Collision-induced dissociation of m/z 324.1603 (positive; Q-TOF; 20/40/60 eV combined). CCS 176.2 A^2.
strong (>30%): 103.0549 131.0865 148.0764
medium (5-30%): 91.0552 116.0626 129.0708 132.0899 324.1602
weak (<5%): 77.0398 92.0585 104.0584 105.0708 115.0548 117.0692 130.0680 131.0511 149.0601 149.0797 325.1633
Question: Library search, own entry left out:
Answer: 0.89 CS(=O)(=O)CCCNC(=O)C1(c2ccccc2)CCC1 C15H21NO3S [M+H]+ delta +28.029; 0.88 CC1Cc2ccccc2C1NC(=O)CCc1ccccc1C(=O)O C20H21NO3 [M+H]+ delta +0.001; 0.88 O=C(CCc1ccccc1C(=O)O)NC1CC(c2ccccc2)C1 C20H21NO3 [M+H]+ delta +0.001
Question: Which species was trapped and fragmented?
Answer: [M+H]+
Question: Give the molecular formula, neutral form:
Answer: C20H21NO3
Question: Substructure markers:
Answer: 91.0552 = benzyl/tropylium; 77.0398 = phenyl
Question: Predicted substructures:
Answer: carboxylic acid; amide; benzene ring
Question: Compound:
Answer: 2-{2-[(1-phenylcyclobutyl)formamido]ethyl}benzoic acid
Question: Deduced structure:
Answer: N(CCc1ccccc1C(=O)O)C(=O)C1(c2ccccc2)CCC1
